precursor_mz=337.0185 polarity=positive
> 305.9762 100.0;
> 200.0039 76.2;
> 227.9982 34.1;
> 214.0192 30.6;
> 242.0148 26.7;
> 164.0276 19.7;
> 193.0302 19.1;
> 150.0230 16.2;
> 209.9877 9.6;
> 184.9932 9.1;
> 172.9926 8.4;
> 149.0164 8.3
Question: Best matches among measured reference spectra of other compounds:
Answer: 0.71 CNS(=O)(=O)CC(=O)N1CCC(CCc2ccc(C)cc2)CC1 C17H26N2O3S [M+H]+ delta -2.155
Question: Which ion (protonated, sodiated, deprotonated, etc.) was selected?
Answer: [M+H]+
Question: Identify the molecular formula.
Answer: C12H14Cl2N2O3S
Question: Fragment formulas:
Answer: 305.9762 C11H10Cl2NO3S+; 242.0148 C11H10Cl2NO+; 227.9982 C10H8Cl2NO+; 214.0192 C10H10Cl2N+; 200.0039 C9H8Cl2N+
Question: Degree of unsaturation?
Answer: 6
Question: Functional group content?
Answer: amide; sulfonamide; benzene ring; aryl chloride
Question: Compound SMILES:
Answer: c12c(Cl)cc(Cl)cc1CCN(C(=O)CS(=O)(=O)NC)C2
Question: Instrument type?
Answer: Bruker timsTOF Pro 2
Question: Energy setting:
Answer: 20/40/60 eV combined
Question: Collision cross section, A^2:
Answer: 172.9
